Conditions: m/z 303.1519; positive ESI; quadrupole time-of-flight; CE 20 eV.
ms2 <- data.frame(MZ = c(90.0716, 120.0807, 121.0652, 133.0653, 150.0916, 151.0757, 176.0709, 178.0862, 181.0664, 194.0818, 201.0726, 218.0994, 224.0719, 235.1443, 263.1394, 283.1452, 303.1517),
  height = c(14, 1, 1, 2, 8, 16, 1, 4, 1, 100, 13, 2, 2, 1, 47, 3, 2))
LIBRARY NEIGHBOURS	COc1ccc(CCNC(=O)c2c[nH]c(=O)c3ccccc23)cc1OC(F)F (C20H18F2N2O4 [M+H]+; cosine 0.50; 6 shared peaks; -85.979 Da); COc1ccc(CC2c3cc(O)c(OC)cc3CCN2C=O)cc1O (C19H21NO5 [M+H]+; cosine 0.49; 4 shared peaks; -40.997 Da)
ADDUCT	[M+H]+
NEUTRAL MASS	302.1442
CANDIDATE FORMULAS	C14H20F2N2O3 (+1.4 ppm), C9H21ClF2N6O (+4.2 ppm), C20H18N2O (+9.0 ppm); 33 CHNOPSFCl formulas within 10 ppm
FORMULA	C14H20F2N2O3
FRAGMENTS	283.1452 C14H20FN2O3+, 263.1394 C14H19N2O3+, 201.0726 C10H11F2O2+, 194.0818 C10H12NO3+, 178.0862 C10H12NO2+, 151.0757 C9H11O2+, 150.0916 C9H12NO+
SMILES	CCCNC(=O)NCCc1ccc(OC)c(OC(F)F)c1
